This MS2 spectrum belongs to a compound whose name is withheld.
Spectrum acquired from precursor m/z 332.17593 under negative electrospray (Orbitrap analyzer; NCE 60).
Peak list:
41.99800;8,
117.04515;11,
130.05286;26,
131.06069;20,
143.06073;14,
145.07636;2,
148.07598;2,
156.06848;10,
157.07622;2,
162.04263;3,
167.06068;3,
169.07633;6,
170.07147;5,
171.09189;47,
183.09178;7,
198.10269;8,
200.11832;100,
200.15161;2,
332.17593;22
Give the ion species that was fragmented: [M-H]-
The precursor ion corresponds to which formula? C21H22N3O-
Exercise: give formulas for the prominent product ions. 200.11832 C12H14N3-, 171.09189 C11H11N2-, 143.06073 C9H7N2-, 131.06069 C8H7N2-, 130.05286 C8H6N2-
The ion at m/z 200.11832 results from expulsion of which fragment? C9H8O
What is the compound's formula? C21H23N3O
Functional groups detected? amide, benzene ring, piperidine, imidazole
Which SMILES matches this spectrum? Cc1ccc(C(=O)N2CCCC(c3nc4ccccc4[nH]3)C2)cc1C
